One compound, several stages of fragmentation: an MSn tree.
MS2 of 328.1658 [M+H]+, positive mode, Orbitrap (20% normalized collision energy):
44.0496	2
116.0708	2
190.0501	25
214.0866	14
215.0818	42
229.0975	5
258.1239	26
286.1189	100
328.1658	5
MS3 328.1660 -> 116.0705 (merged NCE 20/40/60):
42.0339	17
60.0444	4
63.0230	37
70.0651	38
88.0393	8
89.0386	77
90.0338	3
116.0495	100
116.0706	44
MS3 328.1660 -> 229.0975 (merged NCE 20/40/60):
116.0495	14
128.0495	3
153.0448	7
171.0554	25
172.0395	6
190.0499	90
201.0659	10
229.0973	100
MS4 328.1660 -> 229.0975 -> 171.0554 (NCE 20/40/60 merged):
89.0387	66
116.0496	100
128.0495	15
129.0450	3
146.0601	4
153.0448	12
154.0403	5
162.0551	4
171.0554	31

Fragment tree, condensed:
C18H22N3O3+ -(C5H9NO)-> C13H13N2O2+ -(C3H6O)-> C10H7N2O+
Top-ranked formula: C18H21N3O3. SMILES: CCCOc1nc2ccccc2cc1C(=O)N1CCCNC(=O)C1.
